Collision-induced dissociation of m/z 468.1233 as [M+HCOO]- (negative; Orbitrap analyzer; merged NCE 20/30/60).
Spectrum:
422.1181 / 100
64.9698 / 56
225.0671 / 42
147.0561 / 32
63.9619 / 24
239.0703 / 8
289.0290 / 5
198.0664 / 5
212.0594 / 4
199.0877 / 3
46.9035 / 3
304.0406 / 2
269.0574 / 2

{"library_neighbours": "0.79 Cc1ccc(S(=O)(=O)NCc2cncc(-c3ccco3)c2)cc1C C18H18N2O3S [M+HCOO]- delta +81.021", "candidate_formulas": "C20H23F2N3OS2 (+0.1 ppm), C22H21N3O4S (-0.4 ppm), C15H18F5N7S (-3.2 ppm), C21H26ClNO4S (-4.8 ppm); 104 CHNOPSFCl formulas within 5 ppm", "formula": "C22H21N3O4S", "fragments": "422.1181 C22H20N3O4S-, 225.0671 C13H9N2O2-, 64.9698 HO2S-", "smiles": "N1(C)C(=O)c2cc(S(=O)(=O)NCc3ccc(C)c(C)c3)ccc2Oc2cccnc21"}
